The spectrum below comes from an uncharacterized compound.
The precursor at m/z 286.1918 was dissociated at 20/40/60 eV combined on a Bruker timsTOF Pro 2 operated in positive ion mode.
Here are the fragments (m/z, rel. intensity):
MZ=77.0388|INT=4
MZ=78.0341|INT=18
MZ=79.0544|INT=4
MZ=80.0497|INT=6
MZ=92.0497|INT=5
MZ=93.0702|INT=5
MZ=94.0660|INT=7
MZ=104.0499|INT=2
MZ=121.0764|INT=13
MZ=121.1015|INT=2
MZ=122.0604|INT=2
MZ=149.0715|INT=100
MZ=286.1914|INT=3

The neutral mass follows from [M+H]+ as 286.1918 - 1.0073 = 285.1845 Da.
Entry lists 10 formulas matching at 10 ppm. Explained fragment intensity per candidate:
C17H23N3O +1.4 ppm, 96%
C14H24FN3O2 -2.6 ppm, 36%
C7H21F2N9O +2.8 ppm, 61%
The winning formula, C17H23N3O, shows a +1.4 ppm deviation and RDBE 8.
Which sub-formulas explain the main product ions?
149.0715 C8H9N2O+, loss of C9H15N
121.0764 C7H9N2+, loss of C10H15NO
94.0660 C6H8N+, loss of C11H16N2O
93.0702 C7H9+, loss of C10H15N3O
92.0497 C6H6N+, loss of C11H18N2O
80.0497 C5H6N+, loss of C12H18N2O
79.0544 C6H7+, loss of C11H17N3O
78.0341 C5H4N+, loss of C12H20N2O
77.0388 C6H5+, loss of C11H19N3O
Cleavage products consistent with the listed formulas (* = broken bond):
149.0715 *C(=O)c1cccnc1N(C)C
121.0764 *c1cccnc1N(C)C
94.0660 *C1N(*)CC12CCC2
92.0497 *C1N(*)CC12CCC2
Formula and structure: C17H23N3O; CN(C)c1ncccc1C(=O)N1CC2(CCC2)C1C1CC1
